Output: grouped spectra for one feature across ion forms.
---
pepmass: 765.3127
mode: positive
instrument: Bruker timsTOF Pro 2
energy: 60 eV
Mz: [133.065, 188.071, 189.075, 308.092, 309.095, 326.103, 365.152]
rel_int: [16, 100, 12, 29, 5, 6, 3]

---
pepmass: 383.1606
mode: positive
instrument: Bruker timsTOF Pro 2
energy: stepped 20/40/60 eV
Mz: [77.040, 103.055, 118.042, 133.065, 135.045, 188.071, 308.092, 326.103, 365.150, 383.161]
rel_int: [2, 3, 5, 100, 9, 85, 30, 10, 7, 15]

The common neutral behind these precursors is 382.1527 from 765.3127 as [2M+H]+, 382.1533 from 383.1606 as [M+H]+.
FORMULA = C21H22N2O5
FRAGMENTS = from the [M+H]+ precursor, 365.150 C21H21N2O4+; 308.092 C18H14NO4+; 188.071 C11H10NO2+; 135.045 C8H7O2+; 118.042 C8H6O+
SMILES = COc1ccc(-c2cnc(COc3cccc(C(=O)NCC(C)O)c3)o2)cc1
